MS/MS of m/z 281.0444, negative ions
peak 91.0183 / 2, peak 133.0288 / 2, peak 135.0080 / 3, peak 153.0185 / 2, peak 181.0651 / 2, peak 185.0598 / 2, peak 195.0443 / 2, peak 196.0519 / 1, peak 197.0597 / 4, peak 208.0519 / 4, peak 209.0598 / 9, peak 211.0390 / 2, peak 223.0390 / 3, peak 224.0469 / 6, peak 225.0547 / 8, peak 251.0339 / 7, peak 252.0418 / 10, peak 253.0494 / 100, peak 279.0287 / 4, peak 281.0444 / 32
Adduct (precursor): [M-H]-
Which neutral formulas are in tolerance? C10H11N4O4P (-0.4 ppm), C10H3FN10 (-3.3 ppm), C16H10O5 (-4.1 ppm); 28 CHNOPSFCl formulas within 5 ppm
What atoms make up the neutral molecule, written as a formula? C16H10O5
Loss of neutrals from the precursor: CO (carbon monoxide) to 253.0494; CH2O (formaldehyde) to 251.0339
Which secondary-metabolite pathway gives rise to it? Shikimates and Phenylpropanoids; Isoflavonoids; Isoflavones
Identity: Pseudobaptigenin
Structure, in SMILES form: O=c1c(-c2ccc3c(c2)OCO3)coc2cc(O)ccc12
Predominant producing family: Fabaceae
Which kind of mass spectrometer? Orbitrap ID-X
Energy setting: 45% (normalized)
